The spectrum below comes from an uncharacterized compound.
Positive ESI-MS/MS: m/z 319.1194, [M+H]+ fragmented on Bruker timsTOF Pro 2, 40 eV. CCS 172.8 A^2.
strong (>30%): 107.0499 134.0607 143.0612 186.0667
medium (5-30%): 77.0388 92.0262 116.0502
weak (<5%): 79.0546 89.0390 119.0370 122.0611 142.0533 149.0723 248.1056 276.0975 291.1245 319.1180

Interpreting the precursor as [M+H]+ gives M = 319.1194 - 1.0073, i.e. 318.1121 Da.
61 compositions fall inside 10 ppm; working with C18H14N4O2 (+1.4 ppm; RDBE 14).
Peak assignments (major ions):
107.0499 C7H7O+, loss of C11H8N4O
89.0390 C7H5+, loss of C11H10N4O2
79.0546 C6H7+, loss of C12H8N4O2
77.0388 C6H5+, loss of C12H10N4O2; phenyl
Pieces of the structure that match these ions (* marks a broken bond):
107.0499 *c1ccc(OC)cc1
79.0546 *c1ccc(*)cc1
77.0388 *c1ccc(*)cc1
Structure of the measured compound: 3-(4-methoxyphenyl)-8-methyl-2H-[1,2,4]triazino[2,3-c]quinazolin-2-one, C18H14N4O2, COc1ccc(-c2nn3cnc4c(C)cccc4c3nc2=O)cc1.
